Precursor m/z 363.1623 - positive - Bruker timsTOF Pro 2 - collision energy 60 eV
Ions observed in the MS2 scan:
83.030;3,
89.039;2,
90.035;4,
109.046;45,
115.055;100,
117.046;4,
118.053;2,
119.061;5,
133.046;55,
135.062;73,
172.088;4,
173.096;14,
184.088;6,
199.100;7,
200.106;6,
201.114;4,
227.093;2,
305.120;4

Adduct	[M+H]+
Neutral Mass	362.1543
Precursor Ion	C21H20FN4O+
Fragments	305.120 C18H14FN4+; 201.114 C11H13N4+; 135.062 C9H8F+; 133.046 C9H6F+; 109.046 C7H6F+
Diagnostic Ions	109.046 = fluorobenzyl
Formula	C21H19FN4O
Rdbe	14
Groups	amide, benzene ring, aryl fluoride
Smiles	O=C(Nc1cccc(-c2nc(C3CC3)n[nH]2)c1)C1(c2cccc(F)c2)CC1
